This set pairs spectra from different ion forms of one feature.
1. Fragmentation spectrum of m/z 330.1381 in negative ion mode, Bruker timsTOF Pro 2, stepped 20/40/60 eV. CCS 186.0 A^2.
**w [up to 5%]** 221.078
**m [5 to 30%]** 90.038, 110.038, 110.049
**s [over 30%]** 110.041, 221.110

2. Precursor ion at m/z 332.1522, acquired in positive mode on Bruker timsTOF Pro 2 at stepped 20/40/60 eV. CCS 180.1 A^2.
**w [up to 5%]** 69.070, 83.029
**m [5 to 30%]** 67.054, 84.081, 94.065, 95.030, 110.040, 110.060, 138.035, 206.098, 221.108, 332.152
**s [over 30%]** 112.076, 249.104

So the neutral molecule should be 331.1454 from 330.1381 as [M-H]-, 331.1449 from 332.1522 as [M+H]+.
Anyone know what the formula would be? C16H18FN5O2
Fragment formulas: from the [M+H]+ precursor, 249.104 C13H14FN2O2+; 206.098 C12H13FNO+; 112.076 C6H10NO+; 110.040 C6H5FN+; 84.081 C5H10N+
Molecular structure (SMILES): O=C(Nc1cccc(F)c1)C1CCN(C(=O)Nc2cn[nH]c2)CC1
